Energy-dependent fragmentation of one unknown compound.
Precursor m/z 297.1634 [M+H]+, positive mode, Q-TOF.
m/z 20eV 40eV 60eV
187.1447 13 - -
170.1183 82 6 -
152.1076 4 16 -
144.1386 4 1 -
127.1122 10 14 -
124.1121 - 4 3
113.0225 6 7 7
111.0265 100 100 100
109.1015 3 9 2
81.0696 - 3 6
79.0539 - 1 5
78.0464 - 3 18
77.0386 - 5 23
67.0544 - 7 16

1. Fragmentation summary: 187.1447 C9H19N2O2+; 170.1183 C9H16NO2+; 152.1076 C9H14NO+; 127.1122 C8H15O+; 111.0265 C6H7S+; 78.0464 C6H6+; 67.0544 C5H7+
2. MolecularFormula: C15H24N2O2S
3. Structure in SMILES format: N(CCCC1CCCCO1)C(=O)NCc1ccc(C)s1
